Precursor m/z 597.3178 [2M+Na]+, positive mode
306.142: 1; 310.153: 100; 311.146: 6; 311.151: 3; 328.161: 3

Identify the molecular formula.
C16H21N3O2
Formula, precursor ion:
C32H42N6NaO4+
Instrument:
Bruker timsTOF Pro 2
CE:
stepped 20/40/60 eV
Collision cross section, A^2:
260.6
